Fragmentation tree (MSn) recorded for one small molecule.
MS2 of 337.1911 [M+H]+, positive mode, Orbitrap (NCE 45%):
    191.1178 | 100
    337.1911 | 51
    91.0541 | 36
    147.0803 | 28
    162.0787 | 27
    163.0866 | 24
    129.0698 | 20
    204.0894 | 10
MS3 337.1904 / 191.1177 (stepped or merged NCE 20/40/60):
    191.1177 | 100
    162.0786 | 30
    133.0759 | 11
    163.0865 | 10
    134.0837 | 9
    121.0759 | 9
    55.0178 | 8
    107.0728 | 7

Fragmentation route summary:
C21H25N2O2+, minus C10H10O gives C11H15N2O+
Question: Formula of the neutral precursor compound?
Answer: C21H24N2O2
Question: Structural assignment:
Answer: CCN1C(=O)CCc2cc(NC(=O)CCCc3ccccc3)ccc21
